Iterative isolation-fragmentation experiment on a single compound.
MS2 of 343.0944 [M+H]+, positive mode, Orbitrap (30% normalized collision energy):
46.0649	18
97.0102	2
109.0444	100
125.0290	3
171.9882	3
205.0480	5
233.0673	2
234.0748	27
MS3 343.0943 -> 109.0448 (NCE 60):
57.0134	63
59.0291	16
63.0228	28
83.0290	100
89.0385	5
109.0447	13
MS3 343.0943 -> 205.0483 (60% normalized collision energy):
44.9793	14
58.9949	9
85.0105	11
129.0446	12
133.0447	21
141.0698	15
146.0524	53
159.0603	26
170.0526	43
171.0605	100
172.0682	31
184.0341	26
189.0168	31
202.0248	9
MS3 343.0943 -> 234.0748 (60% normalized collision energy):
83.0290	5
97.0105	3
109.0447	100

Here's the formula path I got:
C15H20FN2O2S2+ -(C8H14N2O2S2)-> C7H6F+
1. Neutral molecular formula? C15H19FN2O2S2
2. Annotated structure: c1cc(F)ccc1CS(=O)(=O)NCC(c1ccsc1)N(C)C
